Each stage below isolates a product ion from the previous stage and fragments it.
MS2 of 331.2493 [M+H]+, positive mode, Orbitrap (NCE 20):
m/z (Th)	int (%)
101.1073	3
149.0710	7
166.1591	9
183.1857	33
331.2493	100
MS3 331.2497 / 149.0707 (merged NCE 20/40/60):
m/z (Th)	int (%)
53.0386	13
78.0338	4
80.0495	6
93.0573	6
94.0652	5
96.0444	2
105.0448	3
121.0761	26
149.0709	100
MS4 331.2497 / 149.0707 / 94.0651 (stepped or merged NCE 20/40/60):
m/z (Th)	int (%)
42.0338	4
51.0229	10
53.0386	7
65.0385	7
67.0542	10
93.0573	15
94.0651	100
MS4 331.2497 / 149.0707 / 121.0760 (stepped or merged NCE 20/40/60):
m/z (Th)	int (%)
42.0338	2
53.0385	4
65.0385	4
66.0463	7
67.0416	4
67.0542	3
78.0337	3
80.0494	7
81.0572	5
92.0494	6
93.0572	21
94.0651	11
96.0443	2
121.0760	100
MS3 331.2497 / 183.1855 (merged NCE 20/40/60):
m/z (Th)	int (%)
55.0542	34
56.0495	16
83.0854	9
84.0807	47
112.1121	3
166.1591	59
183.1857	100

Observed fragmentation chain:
C19H31N4O+, minus C11H22N2 gives C8H9N2O+, minus C2HNO gives C6H8N+
C19H31N4O+, minus C11H22N2 gives C8H9N2O+, minus CO gives C7H9N2+
C19H31N4O+, minus C8H8N2O gives C11H23N2+
Predicted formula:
C19H30N4O
Annotation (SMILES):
n1c(C)ccc(NC(=O)NCC2CCCN2C2CCCCC2)c1C
